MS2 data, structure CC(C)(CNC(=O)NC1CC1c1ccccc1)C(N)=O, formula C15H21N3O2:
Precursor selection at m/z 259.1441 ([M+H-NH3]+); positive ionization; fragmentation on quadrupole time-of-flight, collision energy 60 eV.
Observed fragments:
mz:65.039 int:5; mz:72.081 int:5; mz:91.054 int:100; mz:115.054 int:72; mz:116.062 int:5; mz:117.070 int:21; mz:118.065 int:7; mz:119.074 int:4
Ion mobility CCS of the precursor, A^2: 160.8
